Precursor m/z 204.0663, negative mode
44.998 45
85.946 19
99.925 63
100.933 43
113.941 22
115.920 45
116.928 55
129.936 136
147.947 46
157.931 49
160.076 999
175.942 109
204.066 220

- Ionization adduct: [M-H]-
- Possible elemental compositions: C9H13F2NS (-0.5 ppm), C11H11NO3 (-1.5 ppm), C5H12N5O2P (+3.5 ppm), C6H11F4NO2 (+4.8 ppm); 5 CHNOPSFCl formulas within 5 ppm
- Neutral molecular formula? C11H11NO3
- Exercise: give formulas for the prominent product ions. 160.076 C10H10NO-, 44.998 CHO2-
- Structural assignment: O=C(O)c1cccc(C(=O)NC2CC2)c1
- Instrument: Orbitrap ID-X
- Which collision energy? stepped or merged NCE 20/30/60
